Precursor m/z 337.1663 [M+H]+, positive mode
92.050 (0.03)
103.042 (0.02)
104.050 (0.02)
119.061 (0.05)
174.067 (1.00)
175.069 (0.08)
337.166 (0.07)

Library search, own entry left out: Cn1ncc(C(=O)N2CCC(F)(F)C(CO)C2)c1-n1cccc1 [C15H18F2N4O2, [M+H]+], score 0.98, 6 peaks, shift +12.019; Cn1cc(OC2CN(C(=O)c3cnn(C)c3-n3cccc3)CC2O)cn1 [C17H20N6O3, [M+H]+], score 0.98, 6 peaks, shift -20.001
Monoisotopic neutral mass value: 336.1586
Possible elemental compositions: C19H20N4O2 (+1.2 ppm), C11H21F5N4O2 (+1.7 ppm), C12H17FN10O (+5.8 ppm), C15H26ClFN2O3 (-7.7 ppm); 45 CHNOPSFCl formulas within 10 ppm
What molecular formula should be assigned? C19H20N4O2
MS2 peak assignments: 174.067 C9H8N3O+
Please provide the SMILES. Cn1ncc(C(=O)N2CCC(Oc3ccccc3)C2)c1-n1cccc1
Which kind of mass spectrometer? Bruker timsTOF Pro 2
Energy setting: 20/40/60 eV combined
Collision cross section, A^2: 181.2
